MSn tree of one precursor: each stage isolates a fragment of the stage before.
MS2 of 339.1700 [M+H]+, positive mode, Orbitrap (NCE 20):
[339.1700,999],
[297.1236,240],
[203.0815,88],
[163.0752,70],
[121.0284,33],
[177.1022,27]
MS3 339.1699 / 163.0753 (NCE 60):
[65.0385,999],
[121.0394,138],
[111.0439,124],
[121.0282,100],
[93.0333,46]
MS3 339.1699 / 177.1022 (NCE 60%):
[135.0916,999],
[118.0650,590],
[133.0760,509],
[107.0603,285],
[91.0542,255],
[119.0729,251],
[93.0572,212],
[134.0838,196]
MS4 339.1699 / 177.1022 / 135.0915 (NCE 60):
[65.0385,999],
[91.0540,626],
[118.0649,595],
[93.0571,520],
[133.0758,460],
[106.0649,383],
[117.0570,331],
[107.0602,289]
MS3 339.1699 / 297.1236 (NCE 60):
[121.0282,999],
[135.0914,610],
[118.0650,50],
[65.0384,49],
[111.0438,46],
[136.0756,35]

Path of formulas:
C20H23N2O3+, minus C10H12N2O gives C10H11O2+
C20H23N2O3+, minus C10H10O2 gives C10H13N2O+, minus C2H2O gives C8H11N2+
C20H23N2O3+, minus C3H6 gives C17H17N2O3+
1. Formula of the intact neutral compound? C20H22N2O3
2. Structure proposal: CC(=O)N1CCc2ccc(NC(=O)c3ccc(OC(C)C)cc3)cc21
